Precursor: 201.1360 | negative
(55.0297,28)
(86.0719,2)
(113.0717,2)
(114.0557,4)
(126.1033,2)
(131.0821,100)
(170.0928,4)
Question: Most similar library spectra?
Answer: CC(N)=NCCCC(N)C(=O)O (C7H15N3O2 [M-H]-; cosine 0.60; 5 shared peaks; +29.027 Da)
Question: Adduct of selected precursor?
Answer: [M-H]-
Question: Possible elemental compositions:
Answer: C8H18N4O2 (+1.5 ppm)
Question: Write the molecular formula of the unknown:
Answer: C8H18N4O2
Question: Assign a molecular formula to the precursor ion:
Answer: C8H17N4O2-
Question: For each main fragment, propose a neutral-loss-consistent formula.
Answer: 170.0928 C7H12N3O2-, 131.0821 C5H11N2O2-, 55.0297 C2H3N2-
Question: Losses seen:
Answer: CH5N (methylamine) to 170.0928
Question: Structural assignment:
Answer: NC(CCCNC(=NC)NC)C(=O)O
Question: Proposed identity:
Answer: Symmetric dimethylarginine
Question: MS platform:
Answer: Orbitrap ID-X
Question: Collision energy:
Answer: NCE 30%
